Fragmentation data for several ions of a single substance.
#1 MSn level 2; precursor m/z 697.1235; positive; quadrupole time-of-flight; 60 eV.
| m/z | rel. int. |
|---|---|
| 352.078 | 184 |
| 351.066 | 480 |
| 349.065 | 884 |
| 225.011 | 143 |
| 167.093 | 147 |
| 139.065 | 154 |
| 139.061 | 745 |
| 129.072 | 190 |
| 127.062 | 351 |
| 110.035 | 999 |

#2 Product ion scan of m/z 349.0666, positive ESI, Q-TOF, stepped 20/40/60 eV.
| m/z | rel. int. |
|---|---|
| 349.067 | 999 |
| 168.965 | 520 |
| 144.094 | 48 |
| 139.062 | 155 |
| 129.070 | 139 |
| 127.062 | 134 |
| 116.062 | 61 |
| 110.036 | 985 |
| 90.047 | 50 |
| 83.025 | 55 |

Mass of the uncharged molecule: 348.0581 from 697.1235 as [2M+H]+; 348.0593 from 349.0666 as [M+H]+.
{"formula": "C15H17BrN4O", "fragments": "from the [M+H]+ precursor, 168.965 C7H6Br+, 139.062 C5H7N4O+, 129.070 C10H9+, 127.062 C4H7N4O+, 110.036 C4H4N3O+", "smiles": "Cn1cnc(C(=O)N2CCCC2Cc2ccc(Br)cc2)n1"}
